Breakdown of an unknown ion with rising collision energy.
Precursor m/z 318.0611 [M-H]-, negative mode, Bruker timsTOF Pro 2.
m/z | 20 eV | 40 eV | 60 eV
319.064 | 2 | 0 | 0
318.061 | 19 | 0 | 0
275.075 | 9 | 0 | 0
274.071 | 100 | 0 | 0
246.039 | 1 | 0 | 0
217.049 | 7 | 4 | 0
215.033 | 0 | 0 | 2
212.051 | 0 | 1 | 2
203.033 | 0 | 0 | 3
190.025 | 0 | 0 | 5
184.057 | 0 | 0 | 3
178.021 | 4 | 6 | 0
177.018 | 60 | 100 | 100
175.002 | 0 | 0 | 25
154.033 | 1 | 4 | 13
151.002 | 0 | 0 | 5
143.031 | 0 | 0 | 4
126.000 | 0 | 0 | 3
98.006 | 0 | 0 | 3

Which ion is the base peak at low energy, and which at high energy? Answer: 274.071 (C15H13FNOS-) and 177.018 (C10H6FS-), respectively.
Major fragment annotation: 274.071 C15H13FNOS-, 177.018 C10H6FS-, 175.002 C10H4FS-, 154.033 C7H8NOS-. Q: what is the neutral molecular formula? C16H14FNO3S. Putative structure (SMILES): O=C(O)C1CCCN1C(=O)c1ccc(-c2cccc(F)c2)s1.
